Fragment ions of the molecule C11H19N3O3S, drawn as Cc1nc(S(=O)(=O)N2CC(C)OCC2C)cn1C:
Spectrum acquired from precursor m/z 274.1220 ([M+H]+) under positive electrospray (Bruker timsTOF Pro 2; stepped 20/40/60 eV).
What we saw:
(70.066;4) [C4H8N+]
(84.081;6) [C5H10N+]
(95.061;8) [C5H7N2+]
(98.097;7) [C6H12N+]
(100.076;6) [C5H10NO+]
(101.017;3) [C3H5N2S+]
(114.092;6) [C6H12NO+]
(143.028;5) [C5H7N2OS+]
(145.043;3)
(159.023;36) [C5H7N2O2S+]
(177.033;3)
(189.070;3)
(216.080;22) [C8H14N3O2S+]
(274.123;100) [C11H20N3O3S+]
